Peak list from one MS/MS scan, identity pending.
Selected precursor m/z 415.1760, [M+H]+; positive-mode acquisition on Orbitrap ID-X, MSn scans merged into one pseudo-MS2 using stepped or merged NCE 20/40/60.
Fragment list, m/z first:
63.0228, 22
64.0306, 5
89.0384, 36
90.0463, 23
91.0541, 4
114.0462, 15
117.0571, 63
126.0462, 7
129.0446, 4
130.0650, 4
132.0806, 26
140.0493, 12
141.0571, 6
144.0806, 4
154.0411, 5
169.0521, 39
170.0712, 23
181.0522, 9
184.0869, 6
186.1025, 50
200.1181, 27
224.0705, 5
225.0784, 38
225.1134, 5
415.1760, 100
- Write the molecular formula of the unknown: C24H22N4O3
- SMILES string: Cc1ccc(-n2ccnc2N2CCN(C(=O)c3cc(=O)c4ccccc4o3)CC2)cc1
